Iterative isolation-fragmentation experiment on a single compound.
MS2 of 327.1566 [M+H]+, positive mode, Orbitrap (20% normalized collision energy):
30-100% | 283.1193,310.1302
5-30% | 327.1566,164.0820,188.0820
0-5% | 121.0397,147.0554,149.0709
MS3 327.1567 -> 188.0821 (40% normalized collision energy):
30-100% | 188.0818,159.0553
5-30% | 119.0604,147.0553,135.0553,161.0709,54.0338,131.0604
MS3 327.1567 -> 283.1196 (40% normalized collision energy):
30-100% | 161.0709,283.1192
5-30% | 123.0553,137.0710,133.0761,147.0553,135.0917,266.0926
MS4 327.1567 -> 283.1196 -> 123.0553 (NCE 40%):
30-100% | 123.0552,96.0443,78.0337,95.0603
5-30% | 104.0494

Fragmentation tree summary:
C16H19N6O2+ -(C6H9N3O)-> C10H10N3O+
C16H19N6O2+ -(CH4N2)-> C15H15N4O2+ -(C9H8N2O)-> C6H7N2O+
formula: C16H18N6O2
smiles: Cc1ncncc1C(=O)N1CCN(c2ncccc2C(N)=O)CC1
